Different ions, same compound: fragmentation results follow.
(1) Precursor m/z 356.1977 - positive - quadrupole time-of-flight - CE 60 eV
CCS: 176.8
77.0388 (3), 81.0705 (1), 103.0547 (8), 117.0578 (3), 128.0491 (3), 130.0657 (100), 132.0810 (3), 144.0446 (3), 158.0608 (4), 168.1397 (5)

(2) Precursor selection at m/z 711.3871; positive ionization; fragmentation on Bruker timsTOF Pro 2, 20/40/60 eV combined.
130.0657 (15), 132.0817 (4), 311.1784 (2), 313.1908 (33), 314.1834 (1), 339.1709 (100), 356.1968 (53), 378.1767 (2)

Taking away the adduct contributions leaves 355.1904 from 356.1977 as [M+H]+, 355.1899 from 711.3871 as [2M+H]+.
formula	C20H25N3O3
fragments	from the [2M+H]+ precursor, 356.1968 C20H26N3O3+; 339.1709 C20H23N2O3+; 313.1908 C19H25N2O2+; 132.0817 C9H10N+; 130.0657 C9H8N+
smiles	C1CC(C2CCN(C(=O)Cn3cc(C(N)=O)c4ccccc43)C2)CCO1
name	1-{2-[3-(oxan-4-yl)pyrrolidin-1-yl]-2-oxoethyl}-1H-indole-3-carboxamide
